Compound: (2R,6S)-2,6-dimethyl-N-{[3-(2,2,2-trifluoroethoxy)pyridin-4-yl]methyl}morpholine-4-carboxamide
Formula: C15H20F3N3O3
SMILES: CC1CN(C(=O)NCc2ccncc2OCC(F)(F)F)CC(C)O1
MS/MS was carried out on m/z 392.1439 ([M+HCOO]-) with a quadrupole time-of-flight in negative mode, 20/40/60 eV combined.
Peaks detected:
strong (>30%): 286.119 [C15H16N3O3-] 147.036 306.125 [C15H17FN3O3-] 326.131 [C15H18F2N3O3-] 288.114 [C15H15FN3O2-] 346.138 [C15H19F3N3O3-]
medium (5-30%): 163.031 [C8H4FN2O-] 304.109 181.098 145.041 [C8H5N2O-] 174.023 348.114 165.046 143.024 [C8H3N2O-]
weak (<5%): 172.027 219.095 136.021 [C7H3FNO-] 117.045 [C7H5N2-] 119.024 [C6H3N2O-] 191.027
CCS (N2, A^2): 198.4
